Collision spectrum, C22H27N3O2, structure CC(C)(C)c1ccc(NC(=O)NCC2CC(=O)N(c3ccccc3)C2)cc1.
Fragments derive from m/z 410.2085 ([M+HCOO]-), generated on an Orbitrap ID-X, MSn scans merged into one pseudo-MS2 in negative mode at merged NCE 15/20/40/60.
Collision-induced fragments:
strong (>30%): 148.113 [C10H14N-] 41.998 [CNO-] 189.103 [C11H13N2O-]
medium (5-30%): 132.082 [C9H10N-] 364.202 [C22H26N3O2-] 92.051 [C6H6N-] 44.998
weak (<5%): 410.208 215.082 [C12H11N2O2-] 96.046 [C5H6NO-] 82.030 [C4H4NO-]
